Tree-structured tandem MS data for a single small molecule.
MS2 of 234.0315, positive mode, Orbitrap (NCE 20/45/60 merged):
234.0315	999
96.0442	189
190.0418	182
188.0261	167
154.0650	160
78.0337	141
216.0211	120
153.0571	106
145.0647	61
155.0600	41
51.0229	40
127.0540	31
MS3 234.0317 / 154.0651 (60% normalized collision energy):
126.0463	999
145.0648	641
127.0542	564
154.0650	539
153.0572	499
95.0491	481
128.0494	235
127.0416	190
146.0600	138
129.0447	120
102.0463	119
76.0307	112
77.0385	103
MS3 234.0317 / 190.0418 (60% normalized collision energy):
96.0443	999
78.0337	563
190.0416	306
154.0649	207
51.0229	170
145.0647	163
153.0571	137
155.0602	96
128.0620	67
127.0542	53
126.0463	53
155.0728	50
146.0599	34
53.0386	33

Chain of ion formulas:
C12H9ClNO2+, minus CHClO2 gives C11H8N+
C12H9ClNO2+, minus CO2 gives C11H9ClN+
Adduct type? [M+H]+. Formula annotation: C12H8ClNO2. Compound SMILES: O=C(O)c1cc(-c2ccccn2)ccc1Cl. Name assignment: 2-chloro-5-(pyridin-2-yl)benzoic acid.
